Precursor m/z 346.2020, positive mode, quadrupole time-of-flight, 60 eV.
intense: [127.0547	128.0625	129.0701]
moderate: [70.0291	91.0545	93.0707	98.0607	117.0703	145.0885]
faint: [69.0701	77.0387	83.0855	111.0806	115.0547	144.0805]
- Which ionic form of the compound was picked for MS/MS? [M+H]+
- How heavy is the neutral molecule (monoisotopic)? 345.1940
- Formulas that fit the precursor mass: C12H29ClFN5O3 (+1.2 ppm), C20H27NO4 (+2.1 ppm), C15H25F2N5O2 (-8.4 ppm), C18H26F3NO2 (+9.2 ppm); 28 CHNOPSFCl formulas within 10 ppm
- Which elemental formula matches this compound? C20H27NO4
- Precursor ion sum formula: C20H28NO4+
- Annotate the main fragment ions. 145.0885 C10H11N+; 129.0701 C10H9+; 128.0625 C10H8+; 127.0547 C10H7+; 117.0703 C9H9+; 98.0607 C5H8NO+; 91.0545 C7H7+; 70.0291 C3H4NO+
- What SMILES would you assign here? CC(C)CC(CC(=O)O)C(=O)N1CCOC2(CCc3ccccc32)C1
